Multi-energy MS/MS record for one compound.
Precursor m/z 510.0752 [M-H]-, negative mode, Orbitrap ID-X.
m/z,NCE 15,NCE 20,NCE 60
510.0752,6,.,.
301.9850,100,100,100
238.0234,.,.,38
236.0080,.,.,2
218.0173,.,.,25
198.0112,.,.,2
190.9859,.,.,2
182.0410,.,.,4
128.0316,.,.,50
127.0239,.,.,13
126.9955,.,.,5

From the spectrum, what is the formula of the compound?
C24H21ClF3NO4S
Can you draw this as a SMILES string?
CC(c1ccc(F)cc1CCCC(=O)O)N(c1cc(F)ccc1F)S(=O)(=O)c1ccc(Cl)cc1
